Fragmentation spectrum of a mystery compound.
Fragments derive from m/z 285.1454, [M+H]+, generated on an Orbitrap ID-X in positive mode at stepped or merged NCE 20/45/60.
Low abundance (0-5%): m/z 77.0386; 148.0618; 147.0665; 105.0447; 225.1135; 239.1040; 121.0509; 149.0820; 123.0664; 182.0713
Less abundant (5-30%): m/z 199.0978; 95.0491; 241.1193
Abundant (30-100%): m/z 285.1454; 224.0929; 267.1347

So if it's [M+H]+, the molecule itself is 285.1454 - 1.0073 = 284.1381 Da.
Entry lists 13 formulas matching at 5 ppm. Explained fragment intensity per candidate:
C10H21FN2O6 -0.8 ppm, 79%
C14H16N6O -1.5 ppm, 100%
C11H25FN2OS2 -3.9 ppm, 79%
m/z 148.0618 unexplained by C10H21FN2O6; explained by C14H16N6O as C6H6N5+.
Chosen: C14H16N6O. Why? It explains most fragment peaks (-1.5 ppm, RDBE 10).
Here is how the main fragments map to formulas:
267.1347 C14H15N6+, loss of water (H2O)
241.1193 C12H13N6+, loss of C2H4O
224.0929 C12H10N5+, loss of C2H7NO
77.0386 C6H5+, loss of C8H12N6O; phenyl
Structural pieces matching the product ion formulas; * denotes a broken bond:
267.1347 *CCNc1nc(Nc2ccccc2)c2cnn(C)c2n1
241.1193 *Nc1nc(Nc2ccccc2)c2cnn(C)c2n1
224.0929 *c1nc(Nc2ccccc2)c2cnn(C)c2n1
77.0386 *c1ccccc1
Structure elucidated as c12cnn(C)c1nc(NCCO)nc2Nc1ccccc1; its formula is C14H16N6O.
